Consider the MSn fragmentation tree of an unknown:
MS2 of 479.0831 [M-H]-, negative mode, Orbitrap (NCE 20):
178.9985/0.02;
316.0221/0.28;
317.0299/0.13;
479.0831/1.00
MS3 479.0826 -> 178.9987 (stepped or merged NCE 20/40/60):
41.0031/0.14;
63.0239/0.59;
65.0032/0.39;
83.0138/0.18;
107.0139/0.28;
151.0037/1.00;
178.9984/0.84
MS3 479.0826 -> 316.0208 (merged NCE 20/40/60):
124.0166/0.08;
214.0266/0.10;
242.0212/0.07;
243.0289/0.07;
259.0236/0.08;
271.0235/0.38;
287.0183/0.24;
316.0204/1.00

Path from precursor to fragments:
C21H19O13- -(C6H11O5)-> C15H8O8-
{"formula": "C21H20O13", "class": "Flavonoid glycosides", "name": "myricetin-3-O-hexoside", "smiles": "O=c1c(OC2OC(CO)C(O)C(O)C2O)c(-c2cc(O)c(O)c(O)c2)oc2cc(O)cc(O)c12", "reported_from": "Betula pubescens, Betula pendula and 59 more"}
